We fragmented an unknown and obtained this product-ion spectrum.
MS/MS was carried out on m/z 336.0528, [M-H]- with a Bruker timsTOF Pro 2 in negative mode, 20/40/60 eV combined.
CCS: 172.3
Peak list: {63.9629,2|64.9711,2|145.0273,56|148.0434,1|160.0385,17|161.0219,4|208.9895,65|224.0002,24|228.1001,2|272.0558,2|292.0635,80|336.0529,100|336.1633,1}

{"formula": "C13H14F3NO4S", "smiles": "O=C(O)C1CCN(S(=O)(=O)c2cccc(C(F)(F)F)c2)CC1"}
